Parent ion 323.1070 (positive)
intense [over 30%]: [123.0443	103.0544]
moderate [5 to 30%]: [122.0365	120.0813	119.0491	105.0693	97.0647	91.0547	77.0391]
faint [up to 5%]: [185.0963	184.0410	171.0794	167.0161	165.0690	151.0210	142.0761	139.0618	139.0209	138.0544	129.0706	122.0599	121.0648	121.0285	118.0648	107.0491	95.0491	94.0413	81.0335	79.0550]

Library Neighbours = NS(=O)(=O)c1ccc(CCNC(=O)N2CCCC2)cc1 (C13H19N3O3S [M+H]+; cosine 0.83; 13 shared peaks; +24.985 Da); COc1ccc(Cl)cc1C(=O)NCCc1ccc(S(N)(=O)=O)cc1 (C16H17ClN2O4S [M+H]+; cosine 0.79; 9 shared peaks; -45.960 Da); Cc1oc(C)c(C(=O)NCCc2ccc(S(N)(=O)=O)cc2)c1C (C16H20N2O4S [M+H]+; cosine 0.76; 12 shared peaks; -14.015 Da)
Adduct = [M+H]+
Candidate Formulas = C14H16FN4O2P (+0.7 ppm), C15H18N2O4S (+3.1 ppm), C9H19N6O3PS (+6.3 ppm), C12H19F5O2S (-8.9 ppm), C11H11F5N6 (+9.9 ppm); 71 CHNOPSFCl formulas within 10 ppm
Formula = C15H18N2O4S
Fragments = 123.0443 C7H7O2+; 122.0365 C7H6O2+; 120.0813 C8H10N+; 105.0693 C8H9+; 103.0544 C8H7+; 97.0647 C6H9O+; 91.0547 C7H7+; 77.0391 C6H5+
Rdbe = 8
Smiles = Cc1cc(C(=O)NCCc2ccc(S(N)(=O)=O)cc2)c(C)o1
Instrument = Bruker timsTOF Pro 2
Collision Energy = 40 eV
Ccs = 169.9
